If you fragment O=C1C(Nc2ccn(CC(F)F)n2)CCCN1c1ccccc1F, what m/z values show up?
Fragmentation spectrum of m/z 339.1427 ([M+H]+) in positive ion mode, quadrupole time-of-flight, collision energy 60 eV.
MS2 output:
    95.030[144] [C6H4F+]
    96.056[40]
    102.034[35]
    109.045[30] [C7H6F+]
    120.056[50]
    122.041[835] [C7H5FN+]
    124.056[34] [C7H7FN+]
    134.072[33]
    136.056[37] [C8H7FN+]
    138.047[36]
    144.081[33]
    148.062[102] [C8H8N2O+]
    158.053[313] [C6H6F2N3+]
    162.072[108]
    164.088[999]
    200.100[44] [C9H12F2N3+]
